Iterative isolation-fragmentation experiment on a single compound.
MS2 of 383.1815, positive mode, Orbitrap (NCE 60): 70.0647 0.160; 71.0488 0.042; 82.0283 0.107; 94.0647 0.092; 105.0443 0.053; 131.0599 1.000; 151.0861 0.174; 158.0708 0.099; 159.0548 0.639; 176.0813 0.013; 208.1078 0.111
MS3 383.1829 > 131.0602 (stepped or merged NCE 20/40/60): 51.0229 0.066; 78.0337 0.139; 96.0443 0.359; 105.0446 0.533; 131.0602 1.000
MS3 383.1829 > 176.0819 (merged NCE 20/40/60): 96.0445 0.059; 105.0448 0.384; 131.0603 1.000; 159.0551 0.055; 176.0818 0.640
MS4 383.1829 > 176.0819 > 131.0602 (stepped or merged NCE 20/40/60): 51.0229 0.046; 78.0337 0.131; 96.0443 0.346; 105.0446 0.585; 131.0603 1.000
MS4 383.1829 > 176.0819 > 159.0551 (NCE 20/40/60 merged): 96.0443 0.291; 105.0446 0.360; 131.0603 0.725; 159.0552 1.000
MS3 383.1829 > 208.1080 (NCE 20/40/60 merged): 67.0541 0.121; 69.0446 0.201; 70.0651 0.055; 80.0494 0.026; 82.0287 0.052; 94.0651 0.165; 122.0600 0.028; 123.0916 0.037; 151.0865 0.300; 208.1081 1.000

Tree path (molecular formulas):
C19H23N6O3+ -(C11H16N4O3)-> C8H7N2+
C19H23N6O3+ -(C10H13N3O2)-> C9H10N3O+ -(CH3NO)-> C8H7N2+
C19H23N6O3+ -(C10H13N3O2)-> C9H10N3O+ -(H3N)-> C9H7N2O+
C19H23N6O3+ -(C9H9N3O)-> C10H14N3O2+
Adduct: [M+H]+
Formula: C19H22N6O3
Smiles: O=c1cc(N2CCC(NC(=O)Cc3cn4ccccc4n3)C2)n(C)c(=O)n1C
